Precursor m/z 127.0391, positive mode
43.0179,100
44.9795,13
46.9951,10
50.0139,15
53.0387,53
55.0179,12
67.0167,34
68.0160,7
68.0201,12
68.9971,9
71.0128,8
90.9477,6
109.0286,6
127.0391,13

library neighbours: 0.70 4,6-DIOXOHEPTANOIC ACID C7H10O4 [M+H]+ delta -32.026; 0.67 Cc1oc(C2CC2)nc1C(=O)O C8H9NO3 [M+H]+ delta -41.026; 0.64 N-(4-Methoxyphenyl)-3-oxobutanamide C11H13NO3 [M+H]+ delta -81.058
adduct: [M+H]+
neutral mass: 126.0317
formula: C6H6O3
fragments: 109.0286 C6H5O2+; 53.0387 C4H5+
instrument: Orbitrap ID-X
collision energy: NCE 60
